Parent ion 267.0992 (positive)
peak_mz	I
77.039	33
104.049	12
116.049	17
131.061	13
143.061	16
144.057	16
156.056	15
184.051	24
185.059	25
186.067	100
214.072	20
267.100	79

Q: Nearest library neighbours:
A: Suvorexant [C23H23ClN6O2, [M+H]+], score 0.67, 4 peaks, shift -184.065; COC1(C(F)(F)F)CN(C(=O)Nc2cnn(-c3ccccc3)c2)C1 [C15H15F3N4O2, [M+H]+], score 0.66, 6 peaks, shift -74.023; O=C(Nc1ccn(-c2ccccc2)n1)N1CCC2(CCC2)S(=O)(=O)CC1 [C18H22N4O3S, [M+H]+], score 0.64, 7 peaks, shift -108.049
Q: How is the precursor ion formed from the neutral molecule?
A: [M+H]+
Q: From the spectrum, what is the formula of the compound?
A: C13H10N6O
Q: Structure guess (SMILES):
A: N#CCCn1nnc2c(cnn2-c2ccccc2)c1=O
Q: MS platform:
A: Bruker timsTOF Pro 2
Q: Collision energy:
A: stepped 20/40/60 eV
Q: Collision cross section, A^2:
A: 161.0
